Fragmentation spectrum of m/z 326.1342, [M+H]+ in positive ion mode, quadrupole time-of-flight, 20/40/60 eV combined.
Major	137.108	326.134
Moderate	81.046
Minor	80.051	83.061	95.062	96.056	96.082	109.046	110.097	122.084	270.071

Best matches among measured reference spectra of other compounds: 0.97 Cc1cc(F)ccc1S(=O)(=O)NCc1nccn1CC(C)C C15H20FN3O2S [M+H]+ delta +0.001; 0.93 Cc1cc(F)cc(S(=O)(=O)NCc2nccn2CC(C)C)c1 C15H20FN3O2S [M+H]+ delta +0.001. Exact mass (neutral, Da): 325.1260. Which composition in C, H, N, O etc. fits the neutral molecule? C15H20FN3O2S. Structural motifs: sulfonamide; benzene ring; imidazole; aryl fluoride. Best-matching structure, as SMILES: Cc1ccc(S(=O)(=O)NCc2nccn2CC(C)C)cc1F.
